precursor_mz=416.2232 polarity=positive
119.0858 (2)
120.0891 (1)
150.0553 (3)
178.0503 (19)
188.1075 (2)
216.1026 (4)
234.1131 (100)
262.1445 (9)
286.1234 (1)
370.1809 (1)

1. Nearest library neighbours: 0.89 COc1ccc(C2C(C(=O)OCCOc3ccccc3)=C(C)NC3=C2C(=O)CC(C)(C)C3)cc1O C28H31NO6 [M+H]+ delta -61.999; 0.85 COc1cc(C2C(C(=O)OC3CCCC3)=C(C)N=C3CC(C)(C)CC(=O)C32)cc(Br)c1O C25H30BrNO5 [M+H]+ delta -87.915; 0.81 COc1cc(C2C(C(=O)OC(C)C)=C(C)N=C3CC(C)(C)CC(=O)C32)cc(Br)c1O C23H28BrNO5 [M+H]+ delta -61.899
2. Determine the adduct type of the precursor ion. [M+H]+
3. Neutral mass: 415.2147
4. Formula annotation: C27H29NO3
5. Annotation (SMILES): C1(C)=C(C(=O)OCC)C(c2ccc(-c3ccccc3)cc2)C2=C(CC(C)(C)CC2=O)N1
6. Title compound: ITD-1
7. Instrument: Orbitrap ID-X
8. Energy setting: NCE 60
